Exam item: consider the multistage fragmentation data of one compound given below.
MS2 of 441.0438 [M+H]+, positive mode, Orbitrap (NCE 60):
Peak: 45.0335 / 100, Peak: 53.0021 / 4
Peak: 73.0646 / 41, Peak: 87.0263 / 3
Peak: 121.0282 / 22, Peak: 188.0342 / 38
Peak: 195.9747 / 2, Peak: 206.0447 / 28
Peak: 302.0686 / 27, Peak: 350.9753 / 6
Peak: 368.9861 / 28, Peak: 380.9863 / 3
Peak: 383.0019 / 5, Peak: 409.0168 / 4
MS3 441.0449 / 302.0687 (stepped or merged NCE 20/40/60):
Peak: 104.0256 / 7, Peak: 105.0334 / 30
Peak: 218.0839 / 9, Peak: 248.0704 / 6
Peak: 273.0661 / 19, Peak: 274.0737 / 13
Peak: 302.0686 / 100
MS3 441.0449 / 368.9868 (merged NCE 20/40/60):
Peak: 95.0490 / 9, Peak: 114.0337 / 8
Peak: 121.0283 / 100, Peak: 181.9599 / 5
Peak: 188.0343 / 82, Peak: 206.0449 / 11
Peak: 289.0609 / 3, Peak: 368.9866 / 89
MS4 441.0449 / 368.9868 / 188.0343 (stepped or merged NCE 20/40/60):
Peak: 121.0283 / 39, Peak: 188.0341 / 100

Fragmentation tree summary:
C21H18BrN2O4+, minus C3H8BrO gives C18H10N2O3+
C21H18BrN2O4+, minus C4H8O gives C17H10BrN2O3+
FORMULA: C21H17BrN2O4
SMILES: COCCCn1c(-c2ccc(Br)cc2)nc2oc3ccccc3c(=O)c2c1=O
